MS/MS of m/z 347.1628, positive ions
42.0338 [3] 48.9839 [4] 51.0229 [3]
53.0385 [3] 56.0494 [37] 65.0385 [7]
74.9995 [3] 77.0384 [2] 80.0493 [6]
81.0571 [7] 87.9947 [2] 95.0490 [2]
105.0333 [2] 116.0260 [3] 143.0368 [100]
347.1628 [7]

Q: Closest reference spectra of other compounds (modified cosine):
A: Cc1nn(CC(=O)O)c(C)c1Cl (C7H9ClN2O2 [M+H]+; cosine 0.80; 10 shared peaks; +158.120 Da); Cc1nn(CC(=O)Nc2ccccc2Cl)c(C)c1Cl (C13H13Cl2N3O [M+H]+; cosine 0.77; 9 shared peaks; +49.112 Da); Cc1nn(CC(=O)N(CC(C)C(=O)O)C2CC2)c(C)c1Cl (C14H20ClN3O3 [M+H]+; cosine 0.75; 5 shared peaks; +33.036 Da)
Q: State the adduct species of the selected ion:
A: [M+H]+
Q: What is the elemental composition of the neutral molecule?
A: C18H23ClN4O
Q: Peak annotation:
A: 143.0368 C6H8ClN2+, 81.0571 C5H7N+, 80.0493 C5H6N+, 65.0385 C5H5+, 56.0494 C3H6N+, 53.0385 C4H5+, 42.0338 C2H4N+
Q: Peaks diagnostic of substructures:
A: 105.0333 = benzoyl
Q: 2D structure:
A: Cc1c(Cl)c(CN2CCC(NC(=O)c3ccccc3)CC2)nn1C
Q: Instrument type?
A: Orbitrap ID-X, MSn scans merged into one pseudo-MS2
Q: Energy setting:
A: NCE 20/30/40/45/60 merged
